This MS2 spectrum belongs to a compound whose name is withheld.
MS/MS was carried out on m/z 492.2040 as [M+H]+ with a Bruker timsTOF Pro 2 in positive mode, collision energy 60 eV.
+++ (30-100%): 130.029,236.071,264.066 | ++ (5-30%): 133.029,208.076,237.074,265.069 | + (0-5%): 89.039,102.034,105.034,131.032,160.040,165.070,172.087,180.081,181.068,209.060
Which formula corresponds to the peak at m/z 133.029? C8H5O2+. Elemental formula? C29H25N5O3. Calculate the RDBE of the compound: 20. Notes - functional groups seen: amide; imide; benzene ring; piperidine. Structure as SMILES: N1(C(=O)c2cccc(CN3C(=O)c4ccccc4C3=O)c2)CCC(c2nc(-c3ccccc3)n[nH]2)CC1.
